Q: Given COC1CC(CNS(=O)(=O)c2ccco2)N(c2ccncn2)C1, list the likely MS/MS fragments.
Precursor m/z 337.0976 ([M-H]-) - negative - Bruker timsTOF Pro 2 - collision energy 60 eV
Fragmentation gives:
(146.0725,36) [C8H8N3-], (145.9918,61) [C4H4NO3S-], (144.0569,8) [C8H6N3-], (130.9812,62) [C4H3O3S-], (119.0617,46) [C7H7N2-], (117.0452,8) [C7H5N2-], (94.0411,100) [C4H4N3-], (93.0461,17) [C5H5N2-],
(82.0295,12), (81.0219,7), (77.9654,92) [NO2S-], (67.0192,53) [C4H3O-]
